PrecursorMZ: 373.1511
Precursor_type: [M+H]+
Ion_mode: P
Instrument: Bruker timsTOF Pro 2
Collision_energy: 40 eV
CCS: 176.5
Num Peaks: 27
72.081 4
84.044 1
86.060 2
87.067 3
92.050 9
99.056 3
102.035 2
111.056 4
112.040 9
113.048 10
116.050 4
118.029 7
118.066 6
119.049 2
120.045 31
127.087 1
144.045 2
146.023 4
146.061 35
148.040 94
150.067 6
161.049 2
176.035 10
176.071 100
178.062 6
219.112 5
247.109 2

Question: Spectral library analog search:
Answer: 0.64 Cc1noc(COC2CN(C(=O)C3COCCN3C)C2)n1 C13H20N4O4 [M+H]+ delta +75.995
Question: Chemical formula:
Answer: C18H20N4O5
Question: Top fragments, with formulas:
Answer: 176.071 C10H10NO2+; 148.040 C8H6NO2+; 146.061 C9H8NO+
Question: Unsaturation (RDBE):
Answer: 11
Question: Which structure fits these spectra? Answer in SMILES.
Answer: CCOc1cc(C#N)ccc1OCC(=O)N(C)CC(=O)Nc1cc(C)on1
Question: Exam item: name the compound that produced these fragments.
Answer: 2-(4-cyano-2-ethoxyphenoxy)-N-methyl-N-{[(5-methyl-1,2-oxazol-3-yl)carbamoyl]methyl}acetamide
